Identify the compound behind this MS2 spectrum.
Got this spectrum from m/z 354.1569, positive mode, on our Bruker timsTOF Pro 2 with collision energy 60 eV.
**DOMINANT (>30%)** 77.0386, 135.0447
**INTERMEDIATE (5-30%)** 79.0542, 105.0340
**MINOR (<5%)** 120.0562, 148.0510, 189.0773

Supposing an [M+H]+ ion, M works out to 354.1569 - 1.0073 = 353.1496 Da.
Filtering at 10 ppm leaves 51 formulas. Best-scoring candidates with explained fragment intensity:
C15H20FN5O4 -0.9 ppm, 100%
C16H24N3O4P -2.3 ppm, 100%
C18H19N5O3 +2.4 ppm, 100%
C17H23NO7 +6.1 ppm, 100%
Both C18H19N5O3 and C17H23NO7 annotate the same product ions, yet the formula is C18H19N5O3 (+2.4 ppm, RDBE 12).
Peak-by-peak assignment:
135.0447 C8H7O2+, loss of C10H13N5O; methylenedioxybenzyl or methoxybenzoyl
105.0340 C7H5O+, loss of C11H15N5O2
79.0542 C6H7+, loss of C12H13N5O3
77.0386 C6H5+, loss of C12H15N5O3; phenyl
The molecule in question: N-[(1,3-dioxaindan-5-yl)methyl]-N,1,1'-trimethyl-1H,1'H-[3,4'-bipyrazole]-4-carboxamide (C18H19N5O3), SMILES CN(Cc1ccc2c(c1)OCO2)C(=O)c1cn(C)nc1-c1cnn(C)c1.
